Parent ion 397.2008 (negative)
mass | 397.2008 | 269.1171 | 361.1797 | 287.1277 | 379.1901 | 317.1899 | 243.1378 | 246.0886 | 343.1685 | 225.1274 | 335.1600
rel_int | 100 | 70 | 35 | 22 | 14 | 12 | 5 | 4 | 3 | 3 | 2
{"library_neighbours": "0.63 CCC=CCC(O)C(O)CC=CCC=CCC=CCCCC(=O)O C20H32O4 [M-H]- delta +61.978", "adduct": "[M-H]-", "neutral_mass": "398.2093", "formula": "C24H30O5", "fragments": "379.1901 C24H27O4-, 361.1797 C24H25O3-, 317.1899 C23H25O-, 287.1277 C17H19O4-, 269.1171 C17H17O3-, 246.0886 C14H14O4-, 243.1378 C16H19O2-", "class": "Fatty alcohols", "smiles": "C1C(O)C(C=CC(O)C(C)CC#CC)C2c3cccc(CCCC(=O)O)c3OC12", "name": "beraprost", "instrument": "Orbitrap ID-X", "collision_energy": "NCE 20%"}
